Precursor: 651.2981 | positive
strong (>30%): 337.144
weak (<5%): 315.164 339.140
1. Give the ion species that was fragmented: [2M+Na]+
2. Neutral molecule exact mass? 314.1543
3. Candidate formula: C17H19FN4O
4. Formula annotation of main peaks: 337.144 C17H19FN4NaO+
5. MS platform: Bruker timsTOF Pro 2
6. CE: 40 eV
7. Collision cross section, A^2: 250.3
